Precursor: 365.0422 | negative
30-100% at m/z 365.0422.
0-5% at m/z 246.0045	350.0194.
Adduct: [M-H]-
Neutral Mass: 366.0497
Formula: C19H14N2O2S2
Smiles: COc1ccc(-c2csc3[nH]c(=S)n(-c4ccccc4)c(=O)c23)cc1
Instrument: Orbitrap ID-X
Collision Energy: 20% (normalized)
